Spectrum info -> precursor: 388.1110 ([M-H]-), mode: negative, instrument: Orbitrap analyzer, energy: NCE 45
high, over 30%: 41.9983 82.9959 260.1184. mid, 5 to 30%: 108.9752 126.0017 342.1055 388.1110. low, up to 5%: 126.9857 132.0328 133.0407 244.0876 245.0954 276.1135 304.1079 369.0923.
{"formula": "C22H19N3O2S", "fragments": "342.1055 C21H16N3S-, 304.1079 C18H14N3O2-, 260.1184 C17H14N3-, 244.0876 C16H10N3-, 126.0017 C5H4NOS-, 108.9752 C5HOS-, 82.9959 C4H3S-, 41.9983 CNO-", "class": "Benzenoids > Benzene and substituted derivatives > Anilides", "groups": "amide, benzene ring, thiophene", "smiles": "CC(C)c1ccc(NC(=O)c2cccs2)c(-c2nc3ccccc3[nH]c2=O)c1"}
